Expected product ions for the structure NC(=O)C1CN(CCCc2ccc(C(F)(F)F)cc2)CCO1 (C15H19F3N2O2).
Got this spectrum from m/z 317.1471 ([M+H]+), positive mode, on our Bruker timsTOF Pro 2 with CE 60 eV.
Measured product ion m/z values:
0-5% | 70.0651 [C4H8N+], 86.0601 [C4H8NO+], 119.0295 [C8H4F+], 139.0360
5-30% | 100.0759 [C5H10NO+]
30-100% | 109.0451 [C7H6F+], 159.0422 [C8H6F3+]
CCS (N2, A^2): 163.5
